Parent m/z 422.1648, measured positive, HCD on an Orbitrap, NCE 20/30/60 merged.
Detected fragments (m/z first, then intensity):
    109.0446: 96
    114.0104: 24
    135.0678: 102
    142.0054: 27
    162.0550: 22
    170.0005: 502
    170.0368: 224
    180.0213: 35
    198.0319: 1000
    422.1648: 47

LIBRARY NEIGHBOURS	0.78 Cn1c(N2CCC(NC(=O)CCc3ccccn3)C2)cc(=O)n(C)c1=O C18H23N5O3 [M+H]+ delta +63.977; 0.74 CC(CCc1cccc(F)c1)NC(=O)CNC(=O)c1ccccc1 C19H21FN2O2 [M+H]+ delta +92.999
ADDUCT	[M+H]+
NEUTRAL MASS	421.1568
FORMULA	C21H25ClFN3O3
FRAGMENTS	198.0319 C9H9ClNO2+; 180.0213 C9H7ClNO+; 170.0368 C8H9ClNO+; 170.0005 C7H5ClNO2+; 109.0446 C7H6F+
SMILES	CCOc1cc(N)c(Cl)cc1C(=O)NCC1CN(Cc2ccc(F)cc2)CCO1
NAME	Mosapride
